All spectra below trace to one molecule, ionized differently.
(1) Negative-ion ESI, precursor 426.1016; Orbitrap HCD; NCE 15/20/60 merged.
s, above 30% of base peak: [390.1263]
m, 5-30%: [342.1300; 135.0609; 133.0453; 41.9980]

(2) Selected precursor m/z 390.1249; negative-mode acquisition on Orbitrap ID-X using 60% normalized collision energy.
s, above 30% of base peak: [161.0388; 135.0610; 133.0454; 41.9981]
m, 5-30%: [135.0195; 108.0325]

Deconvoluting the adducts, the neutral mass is 391.1322 from 426.1016 as [M+Cl]-, 391.1322 from 390.1249 as [M-H]-.
Which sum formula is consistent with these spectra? C22H18FN3O3. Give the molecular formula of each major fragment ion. from the [M-H]- precursor, 135.0610 C9H8F-, 135.0195 C6H3N2O2-, 133.0454 C9H6F-, 108.0325 C5H4N2O-, 41.9981 CNO-. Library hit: 3-({5-[(1R,2R)-2-(4-fluorophenyl)cyclopropaneamido]pyridin-2-yl}oxy)benzamide. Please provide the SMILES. NC(=O)c1cccc(Oc2ccc(NC(=O)C3CC3c3ccc(F)cc3)cn2)c1.
